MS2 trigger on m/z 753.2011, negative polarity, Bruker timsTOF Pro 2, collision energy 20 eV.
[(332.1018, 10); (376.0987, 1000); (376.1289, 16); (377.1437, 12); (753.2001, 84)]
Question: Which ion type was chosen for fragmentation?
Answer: [2M-H]-
Question: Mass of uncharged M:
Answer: 377.1045
Question: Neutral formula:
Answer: C17H19N3O5S
Question: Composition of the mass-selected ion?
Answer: C34H37N6O10S2-
